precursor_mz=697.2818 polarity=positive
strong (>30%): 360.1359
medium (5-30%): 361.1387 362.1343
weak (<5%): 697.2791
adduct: [2M+Na]+
formula: C16H23N3O3S
instrument: Bruker timsTOF Pro 2
collision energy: 20 eV
ccs: 245.9
